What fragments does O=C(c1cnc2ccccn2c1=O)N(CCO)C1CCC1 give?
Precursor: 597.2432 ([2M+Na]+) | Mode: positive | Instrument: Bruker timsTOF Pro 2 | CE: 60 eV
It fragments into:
strong (>30%): 310.1168 [C15H17N3NaO3+]
medium (5-30%): 213.0270, 270.1238 [C15H16N3O2+]
weak (<5%): 197.0343 [C11H5N2O2+], 282.0853 [C13H13N3NaO3+]
